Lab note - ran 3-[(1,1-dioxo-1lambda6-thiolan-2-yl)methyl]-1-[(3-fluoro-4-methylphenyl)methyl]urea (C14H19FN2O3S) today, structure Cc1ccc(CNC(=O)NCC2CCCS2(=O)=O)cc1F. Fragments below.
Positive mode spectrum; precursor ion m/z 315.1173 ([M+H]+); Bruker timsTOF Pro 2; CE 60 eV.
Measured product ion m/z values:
| m/z | RA |
| :--- | :--- |
| 65.039 | 3 |
| 67.055 | 4 |
| 77.039 | 16 |
| 82.066 | 8 |
| 85.011 | 12 |
| 89.006 | 2 |
| 97.045 | 9 |
| 101.039 | 2 |
| 103.055 | 31 |
| 105.037 | 3 |
| 123.061 | 100 |
| 133.032 | 18 |
| 150.059 | 11 |
CCS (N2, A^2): 167.2
